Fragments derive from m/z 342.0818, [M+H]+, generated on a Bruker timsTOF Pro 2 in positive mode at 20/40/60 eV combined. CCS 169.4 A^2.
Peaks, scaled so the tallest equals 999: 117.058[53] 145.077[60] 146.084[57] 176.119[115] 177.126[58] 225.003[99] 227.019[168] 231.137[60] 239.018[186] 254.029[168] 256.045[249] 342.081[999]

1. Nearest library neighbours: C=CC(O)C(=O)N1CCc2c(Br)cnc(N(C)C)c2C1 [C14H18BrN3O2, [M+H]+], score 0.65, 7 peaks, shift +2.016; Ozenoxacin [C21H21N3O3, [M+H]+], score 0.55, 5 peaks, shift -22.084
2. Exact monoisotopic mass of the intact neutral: 341.0739
3. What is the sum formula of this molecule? C14H20BrN3O2
4. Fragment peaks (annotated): 256.045 C10H15BrN3+; 254.029 C10H13BrN3+; 239.018 C10H12BrN2+
5. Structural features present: amide, methoxy, pyridine, aryl bromide
6. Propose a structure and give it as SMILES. COC(C)C(=O)N1CCc2c(Br)cnc(N(C)C)c2C1
